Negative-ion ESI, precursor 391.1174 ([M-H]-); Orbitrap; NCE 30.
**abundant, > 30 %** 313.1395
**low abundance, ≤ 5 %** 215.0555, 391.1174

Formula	C14H19F3N6O2S
Fragments	313.1395 C13H16F3N6-
Groups	sulfonamide; pyrrolidine; trifluoromethyl
Smiles	Cc1c(NCC2CCCN2S(C)(=O)=O)nn2c(C(F)(F)F)nnc2c1C
